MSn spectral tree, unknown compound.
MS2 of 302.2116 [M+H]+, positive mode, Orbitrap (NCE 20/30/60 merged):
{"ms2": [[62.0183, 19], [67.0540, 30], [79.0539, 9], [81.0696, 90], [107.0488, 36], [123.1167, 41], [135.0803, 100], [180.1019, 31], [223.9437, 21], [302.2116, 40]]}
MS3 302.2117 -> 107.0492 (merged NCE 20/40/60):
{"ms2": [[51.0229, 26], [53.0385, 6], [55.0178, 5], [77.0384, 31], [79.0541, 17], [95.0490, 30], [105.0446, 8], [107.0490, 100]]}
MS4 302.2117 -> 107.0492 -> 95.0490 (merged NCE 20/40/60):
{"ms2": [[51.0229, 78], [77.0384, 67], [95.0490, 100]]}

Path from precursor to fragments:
C19H28NO2+ -(C12H21NO)-> C7H7O+ -(C)-> C6H7O+
Formula: C19H27NO2
Smiles: C1(C(C)NC(=O)C(CC)Oc2ccccc2)CC2CCC1C2
